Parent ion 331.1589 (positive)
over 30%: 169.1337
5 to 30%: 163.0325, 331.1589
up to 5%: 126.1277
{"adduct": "[M+H]+", "candidate_formulas": "C17H22N4OS (+0.6 ppm), C12H26O10 (-2.9 ppm), C14H29ClFO3P (-3.2 ppm), C11H25Cl2FN6 (+4.4 ppm); 24 CHNOPSFCl formulas within 5 ppm", "formula": "C17H22N4OS", "smiles": "CCN1CCC(CNC(=O)c2nc(-c3ccccc3)ns2)CC1", "instrument": "Orbitrap ID-X", "collision_energy": "30% (normalized)"}
